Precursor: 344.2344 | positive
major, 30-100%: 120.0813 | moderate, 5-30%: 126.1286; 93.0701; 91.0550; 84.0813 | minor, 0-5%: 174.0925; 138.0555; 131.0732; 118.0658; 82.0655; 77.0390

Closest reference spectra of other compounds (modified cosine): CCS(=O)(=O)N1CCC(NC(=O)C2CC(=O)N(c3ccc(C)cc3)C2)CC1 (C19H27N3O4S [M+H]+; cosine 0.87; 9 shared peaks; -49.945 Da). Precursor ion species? [M+H]+. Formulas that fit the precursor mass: C10H30FN9OS (-2.0 ppm), C20H29N3O2 (+3.3 ppm), C17H30F5N (-7.9 ppm); 19 CHNOPSFCl formulas within 10 ppm. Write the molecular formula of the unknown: C20H29N3O2. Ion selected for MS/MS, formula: C20H30N3O2+. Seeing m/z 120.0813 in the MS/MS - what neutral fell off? C12H20N2O2. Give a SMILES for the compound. Cc1ccc(N2CC(C(=O)NC3CCN(C(C)C)CC3)CC2=O)cc1. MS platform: Bruker timsTOF Pro 2. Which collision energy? 60 eV. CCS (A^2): 186.4.
